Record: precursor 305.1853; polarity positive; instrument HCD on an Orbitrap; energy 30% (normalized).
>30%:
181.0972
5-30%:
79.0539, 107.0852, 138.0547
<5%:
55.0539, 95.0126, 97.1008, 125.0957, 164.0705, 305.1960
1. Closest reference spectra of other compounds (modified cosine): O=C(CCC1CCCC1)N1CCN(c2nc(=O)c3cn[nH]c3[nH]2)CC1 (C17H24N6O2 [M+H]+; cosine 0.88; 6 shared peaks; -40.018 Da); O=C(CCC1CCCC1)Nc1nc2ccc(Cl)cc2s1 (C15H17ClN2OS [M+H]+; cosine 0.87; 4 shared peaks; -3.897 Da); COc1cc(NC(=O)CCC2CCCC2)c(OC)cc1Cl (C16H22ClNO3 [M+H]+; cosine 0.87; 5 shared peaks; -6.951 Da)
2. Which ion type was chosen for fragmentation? [M+H]+
3. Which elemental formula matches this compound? C17H24N2O3
4. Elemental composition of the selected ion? C17H25N2O3+
5. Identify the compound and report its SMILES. O=C(CCC1CCCC1)N1CCN(C(=O)c2ccco2)CC1
